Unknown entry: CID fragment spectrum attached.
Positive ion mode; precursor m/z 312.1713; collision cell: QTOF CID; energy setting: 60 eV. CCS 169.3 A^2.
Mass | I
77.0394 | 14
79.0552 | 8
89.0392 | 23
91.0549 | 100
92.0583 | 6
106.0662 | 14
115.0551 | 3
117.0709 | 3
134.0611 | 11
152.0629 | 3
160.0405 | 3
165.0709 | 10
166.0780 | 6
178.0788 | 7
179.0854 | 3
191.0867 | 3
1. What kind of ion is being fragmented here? [M+H]+
2. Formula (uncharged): C18H21N3O2
3. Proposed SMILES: N(CCCc1ccccc1)C(=O)NCc1cccc(C(N)=O)c1
